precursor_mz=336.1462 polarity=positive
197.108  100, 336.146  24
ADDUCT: [M+H]+
FORMULA: C18H17N5O2
FRAGMENTS: 197.108 C13H13N2+
SMILES: c1ccc(-n2nc(CNC(=O)c3ccc(=O)[nH]n3)c3c2CCC3)cc1
NAME: 6-oxo-N-({1-phenyl-1H,4H,5H,6H-cyclopenta[c]pyrazol-3-yl}methyl)-1,6-dihydropyridazine-3-carboxamide
INSTRUMENT: Bruker timsTOF Pro 2
COLLISION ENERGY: 20 eV
CCS: 185.1
